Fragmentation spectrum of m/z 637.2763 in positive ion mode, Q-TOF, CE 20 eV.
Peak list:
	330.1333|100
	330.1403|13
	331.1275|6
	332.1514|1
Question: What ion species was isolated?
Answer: [2M+Na]+
Question: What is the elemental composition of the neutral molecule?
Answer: C17H17N5O
Question: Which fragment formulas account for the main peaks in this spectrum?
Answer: 330.1333 C17H17N5NaO+
